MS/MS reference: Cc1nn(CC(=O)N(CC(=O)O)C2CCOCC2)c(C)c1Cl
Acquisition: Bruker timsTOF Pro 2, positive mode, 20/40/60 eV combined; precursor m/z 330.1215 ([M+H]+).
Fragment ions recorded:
productMz <- c(85.0650, 114.0917, 116.0264, 143.0378, 189.0431, 200.0591, 246.0646, 258.0646, 284.1167, 300.1114, 312.1114, 330.1226)
intensity <- c(5, 7, 5, 100, 17, 13, 56, 6, 17, 4, 8, 99)
Ion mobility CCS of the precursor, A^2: 176.2
